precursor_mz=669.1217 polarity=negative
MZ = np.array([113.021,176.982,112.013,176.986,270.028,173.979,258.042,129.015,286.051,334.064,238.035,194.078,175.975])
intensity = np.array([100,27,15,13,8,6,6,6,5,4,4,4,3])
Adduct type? [2M-H]-
Anyone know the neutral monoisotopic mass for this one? 335.0639
Determine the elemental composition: C13H15F2NO5S
Q: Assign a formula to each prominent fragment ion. 176.986 C5H5O5S-, 175.975 C6H2F2O2S-, 113.021 C6H3F2-
Structure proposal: COCC1(C(=O)O)CCCN1S(=O)(=O)c1cccc(F)c1F
MS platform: Bruker timsTOF Pro 2
CE: 60 eV
Collision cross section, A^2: 229.4
